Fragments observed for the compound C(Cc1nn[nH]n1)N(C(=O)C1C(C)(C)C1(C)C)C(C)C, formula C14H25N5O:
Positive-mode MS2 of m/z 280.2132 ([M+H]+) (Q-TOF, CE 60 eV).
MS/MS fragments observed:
# strong (>30%)
95.050 125.097 97.102 83.086
# medium (5-30%)
69.071 72.081 79.055 110.072 67.056 91.055 69.034 65.039
Ion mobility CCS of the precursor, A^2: 168.6
